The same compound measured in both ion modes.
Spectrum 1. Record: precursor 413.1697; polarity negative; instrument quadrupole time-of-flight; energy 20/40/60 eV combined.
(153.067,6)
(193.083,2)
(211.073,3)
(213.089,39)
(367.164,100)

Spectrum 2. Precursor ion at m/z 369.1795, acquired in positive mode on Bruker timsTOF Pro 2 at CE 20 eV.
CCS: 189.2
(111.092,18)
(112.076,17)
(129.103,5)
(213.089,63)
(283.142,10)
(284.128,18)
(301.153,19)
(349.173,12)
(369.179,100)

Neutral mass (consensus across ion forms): 368.1715 from 413.1697 as [M+HCOO]-; 368.1722 from 369.1795 as [M+H]+
Q: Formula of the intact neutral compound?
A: C19H23F3N2O2
Q: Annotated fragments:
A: from the [M+H]+ precursor, 301.153 C15H20F3N2O+, 284.128 C15H17F3NO+, 213.089 C12H12F3+, 112.076 C6H10NO+, 111.092 C6H11N2+
Q: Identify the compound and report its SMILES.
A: O=C(NCCNC(=O)C1(c2cccc(C(F)(F)F)c2)CCCC1)C1CC1
Q: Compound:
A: N-[2-(cyclopropylformamido)ethyl]-1-[3-(trifluoromethyl)phenyl]cyclopentane-1-carboxamide
